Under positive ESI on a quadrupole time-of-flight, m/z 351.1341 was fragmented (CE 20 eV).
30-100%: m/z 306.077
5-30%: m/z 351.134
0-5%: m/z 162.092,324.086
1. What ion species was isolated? [M+H]+
2. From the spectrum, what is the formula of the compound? C20H18N2O4
3. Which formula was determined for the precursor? C20H19N2O4+
4. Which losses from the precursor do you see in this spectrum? C2H7N (dimethylamine or ethylamine) to 306.077
5. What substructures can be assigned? amide; benzene ring
6. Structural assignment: CCNC(=O)c1cccc(CNC(=O)c2cc3ccccc3c(=O)o2)c1
